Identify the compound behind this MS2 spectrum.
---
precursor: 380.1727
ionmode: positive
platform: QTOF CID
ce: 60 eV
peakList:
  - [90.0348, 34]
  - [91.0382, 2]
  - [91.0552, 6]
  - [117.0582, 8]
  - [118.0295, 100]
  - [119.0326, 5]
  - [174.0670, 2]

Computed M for [M+H]+: 380.1727 - 1.0073 = 379.1654
Mass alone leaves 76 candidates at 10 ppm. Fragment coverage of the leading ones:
C17H22FN5O4 -0.4 ppm, 100%
C18H26N3O4P -1.8 ppm, 100%
C20H21N5O3 +2.6 ppm, 100%
Rather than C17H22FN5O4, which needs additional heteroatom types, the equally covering C20H21N5O3 is selected (+2.6 ppm, RDBE 13).
Major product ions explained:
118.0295 C7H4NO+, loss of C13H18N4O2
117.0582 C8H7N+, loss of C12H15N4O3
91.0552 C7H7+, loss of C13H15N5O3
90.0348 C6H4N+, loss of C14H18N4O3
Which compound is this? 4-(1-ethyl-1H-1,2,3-benzotriazole-5-carbonyl)-N,N-dimethyl-3,4-dihydro-2H-1,4-benzoxazine-2-carboxamide, C20H21N5O3, SMILES c1cccc2c1OC(C(=O)N(C)C)CN2C(=O)c1ccc2c(c1)nnn2CC.
